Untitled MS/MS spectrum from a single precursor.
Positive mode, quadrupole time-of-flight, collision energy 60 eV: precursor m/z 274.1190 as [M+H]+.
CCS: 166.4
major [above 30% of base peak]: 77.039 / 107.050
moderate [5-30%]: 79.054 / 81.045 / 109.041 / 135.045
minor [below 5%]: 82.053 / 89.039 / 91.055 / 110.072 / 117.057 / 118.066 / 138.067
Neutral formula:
C14H15N3O3
Putative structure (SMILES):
OC(=O)c1ccc(CN(C)C(=O)c2ccnn2C)cc1
Any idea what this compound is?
4-{[N-methyl-1-(1-methyl-1H-pyrazol-5-yl)formamido]methyl}benzoic acid
